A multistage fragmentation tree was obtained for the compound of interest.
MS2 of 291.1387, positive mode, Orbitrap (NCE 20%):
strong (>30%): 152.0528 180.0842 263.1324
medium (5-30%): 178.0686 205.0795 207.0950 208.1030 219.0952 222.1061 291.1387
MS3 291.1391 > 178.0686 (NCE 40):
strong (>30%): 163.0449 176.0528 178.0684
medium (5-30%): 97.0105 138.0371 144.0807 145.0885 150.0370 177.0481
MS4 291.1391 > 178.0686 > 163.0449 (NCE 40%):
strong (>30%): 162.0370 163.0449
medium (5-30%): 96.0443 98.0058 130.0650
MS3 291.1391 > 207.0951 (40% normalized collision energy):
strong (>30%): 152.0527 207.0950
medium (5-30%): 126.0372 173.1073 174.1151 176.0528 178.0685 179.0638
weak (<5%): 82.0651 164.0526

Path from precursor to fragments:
C13H19N6S+ -(C3H7N5)-> C10H12NS+ -(CH3)-> C9H9NS+
C13H19N6S+ -(C2H4N4)-> C11H15N2S+
Q: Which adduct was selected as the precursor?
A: [M+H]+
Q: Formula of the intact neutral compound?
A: C13H18N6S
Q: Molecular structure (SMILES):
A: Cn1nnnc1N1CCCC(c2nc3c(s2)CCC3)C1
